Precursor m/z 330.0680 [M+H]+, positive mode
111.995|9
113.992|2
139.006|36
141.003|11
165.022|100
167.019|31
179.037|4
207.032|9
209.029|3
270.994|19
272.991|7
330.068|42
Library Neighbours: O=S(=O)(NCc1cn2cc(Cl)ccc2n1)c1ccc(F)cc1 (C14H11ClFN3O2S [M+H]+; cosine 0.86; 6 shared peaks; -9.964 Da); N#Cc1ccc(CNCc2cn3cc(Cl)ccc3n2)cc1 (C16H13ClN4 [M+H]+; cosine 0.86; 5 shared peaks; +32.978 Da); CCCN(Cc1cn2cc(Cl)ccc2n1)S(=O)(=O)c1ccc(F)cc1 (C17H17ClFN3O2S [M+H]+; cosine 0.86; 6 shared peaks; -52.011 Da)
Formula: C13H16ClN3O3S
Precursor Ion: C13H17ClN3O3S+
Fragments: 270.994 C10H8ClN2O3S+; 165.022 C8H6ClN2+
Smiles: CC(C)NC(=O)CS(=O)(=O)Cc1cn2cc(Cl)ccc2n1
Instrument: Bruker timsTOF Pro 2
Collision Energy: stepped 20/40/60 eV
Ccs: 174.7
